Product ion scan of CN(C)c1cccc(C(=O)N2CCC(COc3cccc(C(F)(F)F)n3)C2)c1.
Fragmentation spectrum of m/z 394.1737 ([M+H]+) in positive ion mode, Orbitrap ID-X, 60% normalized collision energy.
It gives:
42.034;0.087 = C2H4N+ / 79.054;0.092 = C6H7+ / 91.054;0.034 = C7H7+ / 93.070;0.037 / 105.057;0.054 = C7H7N+ / 120.080;1.000 = C8H10N+ / 138.091;0.120 / 148.075;0.536 = C9H10NO+
